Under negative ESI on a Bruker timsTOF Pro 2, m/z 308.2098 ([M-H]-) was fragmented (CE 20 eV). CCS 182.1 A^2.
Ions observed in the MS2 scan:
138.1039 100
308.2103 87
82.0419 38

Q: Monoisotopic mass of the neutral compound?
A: 309.2165
Q: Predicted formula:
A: C15H27N5O2
Q: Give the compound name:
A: 3-(1-tert-butyl-1H-pyrazol-5-yl)-1-[1-(morpholin-4-yl)propan-2-yl]urea
Q: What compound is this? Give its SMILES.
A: CC(CN1CCOCC1)NC(=O)Nc1ccnn1C(C)(C)C
